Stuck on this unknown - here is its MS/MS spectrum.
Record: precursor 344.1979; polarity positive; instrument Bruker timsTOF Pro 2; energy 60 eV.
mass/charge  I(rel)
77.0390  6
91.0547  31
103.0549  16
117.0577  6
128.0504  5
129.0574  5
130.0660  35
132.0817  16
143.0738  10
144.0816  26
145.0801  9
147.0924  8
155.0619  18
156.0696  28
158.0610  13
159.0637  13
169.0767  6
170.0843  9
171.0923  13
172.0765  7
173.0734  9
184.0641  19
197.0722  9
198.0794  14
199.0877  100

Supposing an [M+H]+ ion, M works out to 344.1979 - 1.0073 = 343.1906 Da.
At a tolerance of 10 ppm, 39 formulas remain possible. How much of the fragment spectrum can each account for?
C19H25N3O3 +3.0 ppm, 93%
C12H22FN9O2 +7.5 ppm, 62%
C14H23F2N7O -7.6 ppm, 59%
C16H27ClFN5 -9.6 ppm, 68%
The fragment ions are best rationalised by C19H25N3O3 (delta +3.0 ppm, RDBE 9).
Peak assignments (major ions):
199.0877 C12H11N2O+, loss of C7H15NO2
184.0641 C11H8N2O+, loss of C8H18NO2
156.0696 C10H8N2+, loss of C9H18NO3
155.0619 C10H7N2+, loss of C9H19NO3
91.0547 C7H7+, loss of C12H19N3O3
Annotation: COCC1CC(OC)CN1C(=O)c1cnn(-c2ccccc2C)c1C, C19H25N3O3
Stereochemistry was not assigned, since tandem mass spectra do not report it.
